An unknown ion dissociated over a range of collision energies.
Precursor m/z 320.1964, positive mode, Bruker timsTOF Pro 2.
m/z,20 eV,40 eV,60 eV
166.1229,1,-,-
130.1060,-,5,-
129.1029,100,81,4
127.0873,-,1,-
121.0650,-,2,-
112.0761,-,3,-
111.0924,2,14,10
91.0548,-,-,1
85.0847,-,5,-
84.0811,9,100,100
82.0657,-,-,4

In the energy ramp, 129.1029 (C6H13N2O+) starts as the base peak and 84.0811 (C5H10N+) ends as it.
Adduct: [M+H]+
Formula: C17H25N3O3
Name: 1-(4-methyl-2-oxopiperidin-3-yl)-3-[1-(3-methylphenoxy)propan-2-yl]urea
Smiles: Cc1cccc(OCC(C)NC(=O)NC2C(=O)NCCC2C)c1
